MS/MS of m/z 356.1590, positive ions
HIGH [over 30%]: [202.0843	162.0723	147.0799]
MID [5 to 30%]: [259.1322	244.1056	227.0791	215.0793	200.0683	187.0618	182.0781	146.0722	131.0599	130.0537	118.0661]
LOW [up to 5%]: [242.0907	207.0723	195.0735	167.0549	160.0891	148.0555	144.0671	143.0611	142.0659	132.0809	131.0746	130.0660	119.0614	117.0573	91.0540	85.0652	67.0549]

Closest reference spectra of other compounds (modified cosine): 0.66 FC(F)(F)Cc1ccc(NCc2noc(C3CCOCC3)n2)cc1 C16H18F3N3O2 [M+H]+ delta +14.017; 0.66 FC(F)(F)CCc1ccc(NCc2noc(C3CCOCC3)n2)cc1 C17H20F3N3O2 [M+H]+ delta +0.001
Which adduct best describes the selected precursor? [M+H]+
Suggest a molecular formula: C17H20F3N3O2
Which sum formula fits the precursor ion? C17H21F3N3O2+
Product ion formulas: 244.1056 C11H13F3N3+, 202.0843 C10H11F3N+, 200.0683 C10H9F3N+, 182.0781 C10H10F2N+, 131.0599 C8H7N2+
Which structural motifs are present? aniline nitrogen, benzene ring, trifluoromethyl
In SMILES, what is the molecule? FC(F)(F)CCc1ccccc1NCc1noc(C2CCOCC2)n1
Instrument: Bruker timsTOF Pro 2
Collision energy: 40 eV
Collision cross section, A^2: 184.4
